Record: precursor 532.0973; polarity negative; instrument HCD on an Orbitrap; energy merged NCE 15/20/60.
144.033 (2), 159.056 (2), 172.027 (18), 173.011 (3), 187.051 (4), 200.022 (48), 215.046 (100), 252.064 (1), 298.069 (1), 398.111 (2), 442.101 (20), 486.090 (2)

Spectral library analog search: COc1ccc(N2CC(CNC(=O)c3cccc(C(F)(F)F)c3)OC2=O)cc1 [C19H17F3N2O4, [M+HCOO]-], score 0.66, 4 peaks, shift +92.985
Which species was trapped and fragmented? [M+HCOO]-
Formulas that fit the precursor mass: C23H16F3N3O6 (0.0 ppm), C21H18F5N3O3S (+0.4 ppm), C12H26ClF3N7O2PS2 (+4.8 ppm); 209 CHNOPSFCl formulas within 5 ppm
What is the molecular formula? C23H16F3N3O6
Top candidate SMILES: Cn1c(=O)oc2cc(-n3cc(C(=O)O)c(=O)n(C4CCc5c4cccc5C(F)(F)F)c3=O)ccc21
State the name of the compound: Fulacimstat
